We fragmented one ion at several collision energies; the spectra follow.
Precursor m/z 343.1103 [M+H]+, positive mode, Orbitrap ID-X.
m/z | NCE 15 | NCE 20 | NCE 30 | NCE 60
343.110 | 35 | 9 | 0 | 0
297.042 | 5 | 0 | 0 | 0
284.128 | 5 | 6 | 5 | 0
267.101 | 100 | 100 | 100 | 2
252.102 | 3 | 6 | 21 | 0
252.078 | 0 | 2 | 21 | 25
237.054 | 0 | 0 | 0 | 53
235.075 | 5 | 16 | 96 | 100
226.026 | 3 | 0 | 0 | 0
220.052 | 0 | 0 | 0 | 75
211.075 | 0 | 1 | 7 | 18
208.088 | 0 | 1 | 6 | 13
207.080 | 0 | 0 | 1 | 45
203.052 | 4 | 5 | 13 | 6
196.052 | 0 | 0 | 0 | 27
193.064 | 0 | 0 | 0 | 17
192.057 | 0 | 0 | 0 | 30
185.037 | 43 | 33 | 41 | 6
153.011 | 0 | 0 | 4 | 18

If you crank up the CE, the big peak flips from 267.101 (C17H15O3+) to 235.075 (C16H11O2+).
Question: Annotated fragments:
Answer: 267.101 C17H15O3+, 252.102 C16H14NO2+, 252.078 C16H12O3+, 235.075 C16H11O2+, 208.088 C15H12O+, 207.080 C15H11O+, 185.037 C7H9N2O2S+, 153.011 C6H5N2OS+
Question: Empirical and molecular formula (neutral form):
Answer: C18H18N2O3S
Question: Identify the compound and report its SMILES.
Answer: COC(=O)C1=C(C)NC(=S)NC1c1ccc(OC)c2ccccc12
Question: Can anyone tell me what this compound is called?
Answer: methyl 4-(4-methoxy-1-naphthyl)-6-methyl-2-thioxo-1,2,3,4-tetrahydro-5-pyrimidinecarboxylate
